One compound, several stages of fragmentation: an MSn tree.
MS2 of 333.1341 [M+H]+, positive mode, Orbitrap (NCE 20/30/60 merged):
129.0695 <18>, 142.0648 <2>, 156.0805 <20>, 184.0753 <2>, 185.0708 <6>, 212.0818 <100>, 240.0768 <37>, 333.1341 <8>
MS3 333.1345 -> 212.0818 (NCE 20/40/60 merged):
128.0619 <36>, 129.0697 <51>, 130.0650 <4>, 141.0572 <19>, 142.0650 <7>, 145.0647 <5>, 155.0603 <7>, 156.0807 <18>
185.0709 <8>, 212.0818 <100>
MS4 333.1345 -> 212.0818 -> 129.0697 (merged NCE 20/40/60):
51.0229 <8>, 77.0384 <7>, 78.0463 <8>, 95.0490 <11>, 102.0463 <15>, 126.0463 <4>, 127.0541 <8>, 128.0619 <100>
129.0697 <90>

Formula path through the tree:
C19H17N4O2+ -(C7H7NO)-> C12H10N3O+
Give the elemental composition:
C19H16N4O2
Which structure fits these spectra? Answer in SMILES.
Cc1ccc2ncc3c(=O)n(CC(=O)Nc4ccccc4)[nH]c3c2c1
Compound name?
2-{8-METHYL-3-OXO-2H,3H,5H-PYRAZOLO[4,3-C]QUINOLIN-2-YL}-N-PHENYLACETAMIDE
